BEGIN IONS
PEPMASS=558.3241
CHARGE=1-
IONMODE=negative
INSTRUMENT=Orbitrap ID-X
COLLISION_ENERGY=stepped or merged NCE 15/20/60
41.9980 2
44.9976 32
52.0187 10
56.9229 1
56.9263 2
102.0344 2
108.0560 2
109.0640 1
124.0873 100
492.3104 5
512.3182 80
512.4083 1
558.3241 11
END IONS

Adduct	[M+HCOO]-
Formula	C29H41F2N5O
Precursor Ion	C30H42F2N5O3-
Fragments	512.3182 C29H40F2N5O-; 52.0187 C3H2N-
Class	Tropane alkaloids
Name	Maraviroc
Smiles	Cc1nnc(C(C)C)n1C1CC2CCC(C1)N2CCC(NC(=O)C1CCC(F)(F)CC1)c1ccccc1
